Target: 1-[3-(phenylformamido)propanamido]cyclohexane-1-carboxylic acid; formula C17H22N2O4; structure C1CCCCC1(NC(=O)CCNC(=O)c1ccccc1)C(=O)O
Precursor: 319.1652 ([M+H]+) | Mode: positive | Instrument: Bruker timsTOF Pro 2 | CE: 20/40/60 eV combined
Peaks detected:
intense, > 30 %:
98.0968 [C6H12N+]	105.0339 [C7H5O+]	176.0713 [C10H10NO2+]
moderate, 5–30 %:
77.0389 [C6H5+]	134.0606 [C8H8NO+]	273.1603 [C16H21N2O2+]
faint, ≤ 5 %:
81.0700 [C6H9+]	122.0606 [C7H8NO+]	144.1024 [C7H14NO2+]	152.1074 [C9H14NO+]	301.1556 [C17H21N2O3+]
